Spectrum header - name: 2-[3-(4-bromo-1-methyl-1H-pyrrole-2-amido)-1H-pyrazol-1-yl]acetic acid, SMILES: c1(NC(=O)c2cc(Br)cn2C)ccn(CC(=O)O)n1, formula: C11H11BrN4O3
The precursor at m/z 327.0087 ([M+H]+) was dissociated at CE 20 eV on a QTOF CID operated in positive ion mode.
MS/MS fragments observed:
81.0575: 0.053, 122.0355: 0.122, 159.9762: 1.000, 168.0412: 0.190, 185.9556: 0.085, 247.0834: 0.034, 281.0040: 0.040, 308.9972: 0.163, 327.0089: 0.707
Collision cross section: 168.1
